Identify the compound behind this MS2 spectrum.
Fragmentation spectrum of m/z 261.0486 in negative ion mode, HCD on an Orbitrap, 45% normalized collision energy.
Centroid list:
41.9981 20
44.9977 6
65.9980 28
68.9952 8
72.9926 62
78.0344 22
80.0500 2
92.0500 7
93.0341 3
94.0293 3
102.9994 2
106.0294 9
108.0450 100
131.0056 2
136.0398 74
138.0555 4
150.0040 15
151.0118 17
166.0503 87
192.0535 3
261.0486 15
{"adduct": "[M-H]-", "formula": "C10H9F3N2O3", "smiles": "O=C(Nc1cc(C(F)(F)F)no1)C1C2COCC21"}
